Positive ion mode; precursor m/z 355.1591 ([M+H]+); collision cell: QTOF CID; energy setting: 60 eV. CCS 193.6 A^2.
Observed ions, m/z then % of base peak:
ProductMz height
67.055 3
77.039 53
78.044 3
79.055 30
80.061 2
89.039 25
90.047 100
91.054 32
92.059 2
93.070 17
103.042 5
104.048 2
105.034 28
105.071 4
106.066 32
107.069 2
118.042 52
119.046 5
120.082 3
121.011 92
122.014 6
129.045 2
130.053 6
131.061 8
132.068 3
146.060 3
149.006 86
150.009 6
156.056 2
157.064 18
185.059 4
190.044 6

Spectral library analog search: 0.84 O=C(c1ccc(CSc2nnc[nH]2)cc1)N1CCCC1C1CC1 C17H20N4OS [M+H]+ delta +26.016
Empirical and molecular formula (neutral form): C19H22N4OS
Formula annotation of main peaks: 149.006 C8H5OS+; 121.011 C7H5S+; 106.066 C7H8N+; 90.047 C7H6+; 77.039 C6H5+
Marker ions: 105.034 = benzoyl, 77.039 = phenyl
Q: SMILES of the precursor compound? O=C(c1ccc(CSc2nnc[nH]2)cc1)N1CC2(CCC2)C1C1CC1
